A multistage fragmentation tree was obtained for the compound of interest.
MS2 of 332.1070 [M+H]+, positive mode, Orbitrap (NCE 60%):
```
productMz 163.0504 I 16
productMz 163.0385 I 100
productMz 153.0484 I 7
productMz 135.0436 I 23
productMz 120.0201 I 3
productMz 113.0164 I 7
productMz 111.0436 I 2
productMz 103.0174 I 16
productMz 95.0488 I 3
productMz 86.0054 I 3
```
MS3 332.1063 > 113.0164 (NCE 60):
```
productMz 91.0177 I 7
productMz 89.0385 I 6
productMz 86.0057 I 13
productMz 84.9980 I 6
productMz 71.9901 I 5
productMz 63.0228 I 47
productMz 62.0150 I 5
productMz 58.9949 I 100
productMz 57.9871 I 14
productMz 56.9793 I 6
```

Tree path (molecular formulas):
C16H18N3O3S+ -(C12H13NO3)-> C4H5N2S+
Formula: C16H17N3O3S
Smiles: COC(=O)c1ccc(C(=O)NC2CCN(c3nccs3)C2)cc1
